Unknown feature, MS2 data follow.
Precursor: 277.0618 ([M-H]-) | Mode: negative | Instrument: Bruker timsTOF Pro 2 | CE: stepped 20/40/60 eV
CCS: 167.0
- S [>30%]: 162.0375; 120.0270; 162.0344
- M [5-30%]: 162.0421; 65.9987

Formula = C13H11FN2O4
Smiles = O=C(O)CCNC(=O)c1cc(-c2ccc(F)cc2)on1
